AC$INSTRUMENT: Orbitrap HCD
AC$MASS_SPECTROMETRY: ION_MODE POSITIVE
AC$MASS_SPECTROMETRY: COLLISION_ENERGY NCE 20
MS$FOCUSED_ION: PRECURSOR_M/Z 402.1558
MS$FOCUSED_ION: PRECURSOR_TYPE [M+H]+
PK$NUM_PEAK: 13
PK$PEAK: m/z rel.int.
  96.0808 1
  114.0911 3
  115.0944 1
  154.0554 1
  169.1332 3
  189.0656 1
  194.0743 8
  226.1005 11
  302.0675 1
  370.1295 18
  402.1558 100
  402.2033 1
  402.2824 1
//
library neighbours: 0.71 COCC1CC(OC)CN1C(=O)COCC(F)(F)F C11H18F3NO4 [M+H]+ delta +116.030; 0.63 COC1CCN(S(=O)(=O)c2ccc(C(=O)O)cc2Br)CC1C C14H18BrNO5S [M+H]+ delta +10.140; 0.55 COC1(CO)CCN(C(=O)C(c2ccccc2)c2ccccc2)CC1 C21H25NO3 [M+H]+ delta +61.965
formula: C17H22F3N5OS
rdbe: 8
smiles: COCc1nsc(N2CCC(CN(C)c3cc(C(F)(F)F)ccn3)CC2)n1
